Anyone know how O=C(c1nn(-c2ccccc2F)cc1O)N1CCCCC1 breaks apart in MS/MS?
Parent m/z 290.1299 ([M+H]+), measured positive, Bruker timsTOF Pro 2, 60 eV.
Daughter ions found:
LARGE	95.030 [C6H4F+],122.041
MEDIUM	74.017,75.024,86.097 [C5H12N+],102.035,123.040,150.036,205.042 [C10H6FN2O2+]
SMALL	130.041
Ion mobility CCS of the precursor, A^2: 165.1
